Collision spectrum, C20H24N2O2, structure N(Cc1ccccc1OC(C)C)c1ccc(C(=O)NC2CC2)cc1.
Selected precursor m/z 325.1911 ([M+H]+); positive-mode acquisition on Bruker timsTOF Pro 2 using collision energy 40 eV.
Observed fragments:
+++ (over 30%) | 107.049 [C7H7O+]
++ (5 to 30%) | 268.133 [C17H18NO2+],226.087 [C14H12NO2+],149.096 [C10H13O+]
+ (up to 5%) | 208.076 [C14H10NO+],197.083 [C13H11NO+],132.045 [C8H6NO+],121.065 [C8H9O+],120.045 [C7H6NO+],91.055 [C7H7+],79.054 [C6H7+],77.039 [C6H5+]
